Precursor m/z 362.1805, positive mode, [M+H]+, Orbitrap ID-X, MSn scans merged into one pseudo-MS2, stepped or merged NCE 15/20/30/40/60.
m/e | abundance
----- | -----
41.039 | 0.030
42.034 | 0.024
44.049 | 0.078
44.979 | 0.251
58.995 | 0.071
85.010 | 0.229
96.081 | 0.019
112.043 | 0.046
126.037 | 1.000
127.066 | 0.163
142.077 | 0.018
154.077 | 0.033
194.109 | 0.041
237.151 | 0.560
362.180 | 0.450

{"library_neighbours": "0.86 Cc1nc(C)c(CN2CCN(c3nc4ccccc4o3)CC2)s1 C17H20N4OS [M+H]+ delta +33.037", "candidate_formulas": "C14H29F2NO5S (-0.6 ppm), C18H24FN5S (-1.2 ppm), C10H28N5O7P (+1.6 ppm), C12H29ClFN5O2S (+4.9 ppm); 26 CHNOPSFCl formulas within 5 ppm", "formula": "C18H24FN5S", "fragments": "237.151 C12H18FN4+, 127.066 C6H8FN2+, 126.037 C6H8NS+, 112.043 C5H5FN2+, 44.049 C2H6N+", "smiles": "c1(N2CC3CN(Cc4sc(C)nc4C)CC3C2)ncnc(CC)c1F"}
